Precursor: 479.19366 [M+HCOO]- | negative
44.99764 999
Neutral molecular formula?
C24H26N4O4
Predicted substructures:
ester; amide; methoxy; benzene ring; piperidine; pyrimidine
Inferred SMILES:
COC(=O)c1ccc2c(=O)n(CCc3ccccc3)c(N3CCC(C(N)=O)CC3)nc2c1
Proposed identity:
METHYL 2-(4-CARBAMOYLPIPERIDIN-1-YL)-4-OXO-3-(2-PHENYLETHYL)-3,4-DIHYDROQUINAZOLINE-7-CARBOXYLATE
Which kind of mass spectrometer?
Orbitrap ID-X
Energy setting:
20% (normalized)
